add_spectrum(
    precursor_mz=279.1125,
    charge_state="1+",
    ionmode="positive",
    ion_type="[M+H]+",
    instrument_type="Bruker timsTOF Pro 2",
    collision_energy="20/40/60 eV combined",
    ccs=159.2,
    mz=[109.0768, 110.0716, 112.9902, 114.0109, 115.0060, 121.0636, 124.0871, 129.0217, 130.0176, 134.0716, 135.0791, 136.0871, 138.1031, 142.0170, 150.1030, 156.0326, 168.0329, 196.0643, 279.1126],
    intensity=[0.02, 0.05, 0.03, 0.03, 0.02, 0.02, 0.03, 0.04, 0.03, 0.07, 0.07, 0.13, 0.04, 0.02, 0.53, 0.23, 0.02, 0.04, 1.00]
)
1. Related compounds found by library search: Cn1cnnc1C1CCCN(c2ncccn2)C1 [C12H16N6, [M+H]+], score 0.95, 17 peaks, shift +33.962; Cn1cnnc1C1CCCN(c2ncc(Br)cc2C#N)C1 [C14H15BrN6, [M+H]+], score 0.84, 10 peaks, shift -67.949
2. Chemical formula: C12H15ClN6
3. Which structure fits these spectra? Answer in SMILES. Cn1cnnc1C1CCCN(c2ncc(Cl)cn2)C1
